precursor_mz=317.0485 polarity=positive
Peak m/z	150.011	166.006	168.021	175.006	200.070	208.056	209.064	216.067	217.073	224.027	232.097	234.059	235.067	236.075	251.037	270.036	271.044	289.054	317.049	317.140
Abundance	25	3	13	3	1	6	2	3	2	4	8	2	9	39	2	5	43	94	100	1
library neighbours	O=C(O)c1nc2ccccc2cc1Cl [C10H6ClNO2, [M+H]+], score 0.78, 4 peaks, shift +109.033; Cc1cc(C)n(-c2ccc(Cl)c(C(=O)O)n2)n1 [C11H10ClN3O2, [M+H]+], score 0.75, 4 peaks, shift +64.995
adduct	[M+H]+
neutral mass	316.0415
formula	C16H10ClFN2O2
smiles	O=C(O)c1cc(Nc2ccc(F)cc2)c2cccc(Cl)c2n1
instrument	Orbitrap ID-X
collision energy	merged NCE 20/30/60
